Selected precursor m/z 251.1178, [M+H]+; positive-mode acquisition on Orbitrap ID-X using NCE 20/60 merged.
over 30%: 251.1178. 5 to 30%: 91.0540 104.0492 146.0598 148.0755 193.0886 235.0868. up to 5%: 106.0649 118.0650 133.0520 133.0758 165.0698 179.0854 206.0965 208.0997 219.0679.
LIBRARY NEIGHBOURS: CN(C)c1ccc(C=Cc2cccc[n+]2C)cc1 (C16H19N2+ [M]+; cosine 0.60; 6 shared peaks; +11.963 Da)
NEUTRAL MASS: 250.1106
FORMULA: C16H14N2O
FRAGMENTS: 235.0868 C15H11N2O+, 91.0540 C7H7+
DIAGNOSTIC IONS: 91.0540 = benzyl/tropylium
CLASS: Diazanaphthalenes
NP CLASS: Alkaloids > Anthranilic acid alkaloids
SMILES: Cn1c(Cc2ccccc2)nc(=O)c2ccccc21
NAME: Arborine
MAIN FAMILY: Rutaceae
